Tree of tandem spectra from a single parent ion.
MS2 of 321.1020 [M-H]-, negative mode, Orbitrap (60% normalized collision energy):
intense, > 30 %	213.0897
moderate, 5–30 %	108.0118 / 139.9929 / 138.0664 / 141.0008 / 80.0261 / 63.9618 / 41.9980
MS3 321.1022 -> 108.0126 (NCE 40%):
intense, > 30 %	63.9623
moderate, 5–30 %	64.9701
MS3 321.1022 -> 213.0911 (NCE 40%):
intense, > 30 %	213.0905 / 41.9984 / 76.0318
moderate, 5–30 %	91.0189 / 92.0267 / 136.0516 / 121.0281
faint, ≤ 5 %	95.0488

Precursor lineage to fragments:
C14H17N4O3S- -(C12H11N3O)-> C2H6NO2S-
{"formula": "C14H18N4O3S", "smiles": "Cc1cc(NC(=O)c2ccc(S(=O)(=O)N(C)C)cc2)n(C)n1"}
